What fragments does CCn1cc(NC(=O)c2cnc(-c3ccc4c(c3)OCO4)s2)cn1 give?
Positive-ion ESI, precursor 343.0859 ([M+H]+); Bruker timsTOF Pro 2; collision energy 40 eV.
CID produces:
strong (>30%): 204.0118 [C10H6NO2S+] 206.0244
medium (5-30%): 232.0068 [C11H6NO3S+] 148.0219 [C8H6NS+] 176.0169 [C9H6NOS+] 147.0317 343.0853 [C16H15N4O3S+]
weak (<5%): 138.0665 [C6H8N3O+] 110.0714 [C5H8N3+] 203.0043 315.0551 [C14H11N4O3S+] 175.0085 [C7H3N4S+]
Collision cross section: 190.2
